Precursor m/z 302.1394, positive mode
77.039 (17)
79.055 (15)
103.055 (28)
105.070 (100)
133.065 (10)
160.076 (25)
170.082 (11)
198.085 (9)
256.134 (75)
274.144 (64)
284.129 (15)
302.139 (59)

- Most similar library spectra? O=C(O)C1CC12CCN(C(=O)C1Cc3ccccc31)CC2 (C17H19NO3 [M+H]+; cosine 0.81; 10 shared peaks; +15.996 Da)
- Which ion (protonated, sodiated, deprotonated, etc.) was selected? [M+H]+
- Write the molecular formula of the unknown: C17H19NO4
- Assign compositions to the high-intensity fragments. 274.144 C16H20NO3+; 256.134 C16H18NO2+; 105.070 C8H9+
- Name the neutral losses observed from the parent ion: CO (carbon monoxide) to 274.144, CH2O2 (formic acid (or H2O + CO)) to 256.134
- Do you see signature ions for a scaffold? 77.039 = phenyl
- Suggested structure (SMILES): C(=O)(O)C12CCOCC1CN(C(=O)C1Cc3ccccc31)C2
- Instrument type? Bruker timsTOF Pro 2
- Collision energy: 20/40/60 eV combined
- Collision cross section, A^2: 170.2
